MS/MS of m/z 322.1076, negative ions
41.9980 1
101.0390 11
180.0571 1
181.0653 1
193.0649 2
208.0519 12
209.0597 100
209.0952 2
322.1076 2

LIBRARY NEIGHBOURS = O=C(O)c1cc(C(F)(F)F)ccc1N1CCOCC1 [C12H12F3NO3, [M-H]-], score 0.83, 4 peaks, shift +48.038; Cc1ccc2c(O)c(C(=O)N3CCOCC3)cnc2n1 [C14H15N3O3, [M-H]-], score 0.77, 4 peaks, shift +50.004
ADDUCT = [M-H]-
FORMULA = C19H17NO4
FRAGMENTS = 209.0597 C14H9O2-, 208.0519 C14H8O2-
CLASS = Phenylpropanoids and polyketides / 2-arylbenzofuran flavonoids
SMILES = O=C(c1c(-c2ccccc2)oc2ccc(O)cc12)N1CCOCC1
INSTRUMENT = Orbitrap ID-X
COLLISION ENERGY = NCE 60
